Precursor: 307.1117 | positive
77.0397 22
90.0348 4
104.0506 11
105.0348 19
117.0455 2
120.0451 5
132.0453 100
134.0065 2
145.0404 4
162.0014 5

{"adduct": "[M+H]+", "formula": "C15H18N2O3S", "fragments": "162.0014 C8H4NOS+; 145.0404 C8H5N2O+; 77.0397 C6H5+", "diagnostic_ions": "77.0397 = phenyl", "smiles": "CC(C)CCn1c(SCC(=O)O)nc2ccccc2c1=O", "name": "2-{[3-(3-methylbutyl)-4-oxo-3,4-dihydroquinazolin-2-yl]sulfanyl}acetic acid", "instrument": "Bruker timsTOF Pro 2", "collision_energy": "60 eV", "ccs": "170.0"}
